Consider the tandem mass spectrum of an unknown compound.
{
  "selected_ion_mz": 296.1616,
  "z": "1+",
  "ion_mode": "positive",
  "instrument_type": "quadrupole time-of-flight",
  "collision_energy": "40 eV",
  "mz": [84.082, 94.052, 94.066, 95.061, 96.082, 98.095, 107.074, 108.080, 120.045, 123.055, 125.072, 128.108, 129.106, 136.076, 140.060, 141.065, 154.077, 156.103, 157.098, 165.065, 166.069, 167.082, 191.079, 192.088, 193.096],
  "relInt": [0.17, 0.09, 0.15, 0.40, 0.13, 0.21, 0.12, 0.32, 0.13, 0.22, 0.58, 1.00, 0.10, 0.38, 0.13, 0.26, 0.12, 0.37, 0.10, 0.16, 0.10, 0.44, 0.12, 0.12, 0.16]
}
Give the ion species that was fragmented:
[M+H]+
Suggest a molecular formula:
C14H21N3O4
Suggested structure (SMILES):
COC(=O)C(C)N(Cc1cc(=O)n(C)c(=O)n1C)C1CC1
